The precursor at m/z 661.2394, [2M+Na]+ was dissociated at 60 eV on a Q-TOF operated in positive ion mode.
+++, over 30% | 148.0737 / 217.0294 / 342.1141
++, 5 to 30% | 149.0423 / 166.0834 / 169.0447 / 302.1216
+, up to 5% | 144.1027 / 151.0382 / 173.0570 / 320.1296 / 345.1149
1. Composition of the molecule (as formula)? C17H21NO3S
2. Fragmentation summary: 342.1141 C17H21NNaO3S+, 217.0294 C10H10NaO2S+, 173.0570 C9H10NaO2+, 166.0834 C7H13NNaO2+, 149.0423 C9H9S+, 148.0737 C7H11NNaO+, 144.1027 C7H14NO2+
3. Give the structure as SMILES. CC(CN(C(=O)C1SCCc2ccccc21)C1CC1)C(=O)O
4. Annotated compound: 3-[N-cyclopropyl-1-(3,4-dihydro-1H-2-benzothiopyran-1-yl)formamido]-2-methylpropanoic acid
